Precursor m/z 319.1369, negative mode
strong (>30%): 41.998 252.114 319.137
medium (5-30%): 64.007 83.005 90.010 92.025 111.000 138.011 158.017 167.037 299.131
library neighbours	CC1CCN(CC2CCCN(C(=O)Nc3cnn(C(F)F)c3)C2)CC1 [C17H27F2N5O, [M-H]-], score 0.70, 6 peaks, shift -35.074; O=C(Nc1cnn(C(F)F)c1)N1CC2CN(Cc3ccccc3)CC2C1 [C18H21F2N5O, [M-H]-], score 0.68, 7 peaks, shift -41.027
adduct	[M-H]-
formula	C16H18F2N4O
fragments	299.131 C16H16FN4O-; 252.114 C15H14N3O-; 138.011 C5HFN3O-; 64.007 C3N2-; 41.998 CNO-
smiles	Cc1ccccc1CC1CN(C(=O)Nc2cnn(C(F)F)c2)C1
instrument	Orbitrap ID-X, MSn scans merged into one pseudo-MS2
collision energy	merged NCE 20/30/40/60
